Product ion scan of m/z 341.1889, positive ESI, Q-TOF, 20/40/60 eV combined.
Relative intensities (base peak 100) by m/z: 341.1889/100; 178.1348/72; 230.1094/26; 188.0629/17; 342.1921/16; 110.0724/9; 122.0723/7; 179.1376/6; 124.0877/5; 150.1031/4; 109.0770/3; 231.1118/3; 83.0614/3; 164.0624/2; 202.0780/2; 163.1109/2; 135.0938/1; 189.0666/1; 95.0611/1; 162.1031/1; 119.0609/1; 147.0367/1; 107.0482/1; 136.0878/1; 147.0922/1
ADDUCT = [M+H]+
NEUTRAL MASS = 340.1812
FRAGMENTS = 230.1094 C13H13FN3+, 188.0629 C10H7FN3+, 178.1348 C10H16N3+
FORMULA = C18H21FN6
GROUPS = benzene ring; piperidine; pyrazole; pyrimidine; aryl fluoride
SMILES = Cc1cc(N2CCCC(Nc3ncnc4cccc(F)c34)C2)n(C)n1
NAME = N-[1-(1,3-dimethyl-1H-pyrazol-5-yl)piperidin-3-yl]-5-fluoroquinazolin-4-amine
